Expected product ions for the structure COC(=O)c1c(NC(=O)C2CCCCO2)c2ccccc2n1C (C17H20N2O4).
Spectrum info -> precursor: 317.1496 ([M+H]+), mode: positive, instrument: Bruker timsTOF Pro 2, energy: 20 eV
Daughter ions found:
85.065 8
173.072 19
201.067 6
205.098 7
215.083 12
223.124 6
241.135 13
267.114 11
285.124 100
317.151 3
